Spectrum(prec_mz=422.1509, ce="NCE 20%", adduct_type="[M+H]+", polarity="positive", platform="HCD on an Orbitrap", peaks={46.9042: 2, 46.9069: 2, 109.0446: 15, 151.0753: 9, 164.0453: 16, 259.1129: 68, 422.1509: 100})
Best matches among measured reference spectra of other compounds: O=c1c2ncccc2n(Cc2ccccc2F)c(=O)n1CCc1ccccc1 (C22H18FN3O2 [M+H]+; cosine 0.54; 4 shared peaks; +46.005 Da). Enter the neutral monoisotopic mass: 421.1438. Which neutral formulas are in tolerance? C23H20FN3O4 (-0.4 ppm), C17H26Cl2FN5O2 (-2.7 ppm), C20H20N7O2P (+4.8 ppm), C17H25ClFN3O6 (+4.8 ppm); 91 CHNOPSFCl formulas within 5 ppm. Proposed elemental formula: C23H20FN3O4. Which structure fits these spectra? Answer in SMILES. COc1cc(Cn2c(=O)n(Cc3ccc(F)cc3)c(=O)c3ncccc32)cc(OC)c1.
